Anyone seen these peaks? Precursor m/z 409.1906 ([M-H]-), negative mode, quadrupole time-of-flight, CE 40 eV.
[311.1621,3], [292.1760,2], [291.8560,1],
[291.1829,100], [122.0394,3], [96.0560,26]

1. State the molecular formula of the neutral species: C19H30N4O4S
2. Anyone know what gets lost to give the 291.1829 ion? C4H6O2S
3. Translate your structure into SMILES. Cc1cc(NC(=O)CN2CCCC3(CCOCC3)C2)n(C2CCS(=O)(=O)C2)n1
